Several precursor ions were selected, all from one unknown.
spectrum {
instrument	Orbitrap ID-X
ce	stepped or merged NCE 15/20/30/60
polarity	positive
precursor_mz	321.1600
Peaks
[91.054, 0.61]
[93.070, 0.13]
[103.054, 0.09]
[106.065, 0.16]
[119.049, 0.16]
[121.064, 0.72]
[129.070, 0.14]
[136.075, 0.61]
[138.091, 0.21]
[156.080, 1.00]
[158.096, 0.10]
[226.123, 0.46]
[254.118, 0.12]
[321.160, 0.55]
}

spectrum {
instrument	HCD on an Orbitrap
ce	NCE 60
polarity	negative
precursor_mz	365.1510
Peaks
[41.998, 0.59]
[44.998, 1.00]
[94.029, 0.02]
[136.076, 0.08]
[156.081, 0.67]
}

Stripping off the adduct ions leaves 320.1527 from 321.1600 as [M+H]+, 320.1528 from 365.1510 as [M+HCOO]-.
FORMULA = C20H20N2O2
FRAGMENTS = from the [M+HCOO]- precursor, 41.998 CNO-
SMILES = O=C(NCCc1ccc(O)cc1)C(c1ccccc1)n1cccc1
